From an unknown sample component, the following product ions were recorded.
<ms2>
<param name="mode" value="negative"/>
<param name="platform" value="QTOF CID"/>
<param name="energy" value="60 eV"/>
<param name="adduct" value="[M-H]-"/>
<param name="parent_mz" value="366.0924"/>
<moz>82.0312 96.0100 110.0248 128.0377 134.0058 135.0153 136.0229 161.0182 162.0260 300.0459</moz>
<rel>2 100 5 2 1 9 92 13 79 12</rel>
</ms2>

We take [M-H]-, so the intact neutral weighs 366.0924 + 1.0073 = 367.0997 Da.
10 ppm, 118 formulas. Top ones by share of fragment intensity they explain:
C13H16F3N3O6 +1.5 ppm, 100%
C19H17N3O3S +1.7 ppm, 100%
C11H13N9O6 +2.2 ppm, 100%
Fragment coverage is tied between C19H17N3O3S and C11H13N9O6; the assignment is C19H17N3O3S (+1.7 ppm, RDBE 13).
Observed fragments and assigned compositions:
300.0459 C14H10N3O3S-, loss of C5H6
162.0260 C8H6N2S-, loss of C11H10NO3
161.0182 C8H5N2S-, loss of C11H11NO3
136.0229 C7H6NS-, loss of C12H10N2O3
96.0100 C4H2NO2-, loss of C15H14N2OS
Correct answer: C1(=O)C2C3C=CC(C3)C2C(=O)N1CC(=O)Nc1sc2c(c1C#N)CCC2 with formula C19H17N3O3S
Any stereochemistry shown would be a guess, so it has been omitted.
